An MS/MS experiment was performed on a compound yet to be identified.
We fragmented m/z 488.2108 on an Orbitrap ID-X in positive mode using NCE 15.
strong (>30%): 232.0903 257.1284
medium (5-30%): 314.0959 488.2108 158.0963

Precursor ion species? [M+H]+
Composition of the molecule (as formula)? C27H29N5O2S
Which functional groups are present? amide; thioether; benzene ring; indole; pyrazole
Enter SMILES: Cc1ccc2[nH]cc(CCNC(=O)CCC(=O)N3CCSc4c3c(C)nn4-c3ccccc3)c2c1
